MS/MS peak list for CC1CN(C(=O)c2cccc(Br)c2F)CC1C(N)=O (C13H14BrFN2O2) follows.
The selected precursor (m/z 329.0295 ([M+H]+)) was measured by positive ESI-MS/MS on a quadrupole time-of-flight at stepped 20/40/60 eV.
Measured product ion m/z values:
>30% | 200.9363 [C7H3BrFO+]
5-30% | 94.0223 [C6H3F+] 172.9404 [C6H3BrF+] 312.0032 [C13H12BrFNO2+] 329.0304 [C13H15BrFN2O2+]
